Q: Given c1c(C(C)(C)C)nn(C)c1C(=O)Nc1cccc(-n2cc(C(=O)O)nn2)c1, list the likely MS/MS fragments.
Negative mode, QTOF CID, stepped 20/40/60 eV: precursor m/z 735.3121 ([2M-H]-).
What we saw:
LARGE [above 30% of base peak]:
367.152 [C18H19N6O3-] 295.156 323.162 [C17H19N6O-]
MEDIUM [5-30%]:
255.137 157.041 [C9H5N2O-]
CCS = 233.6
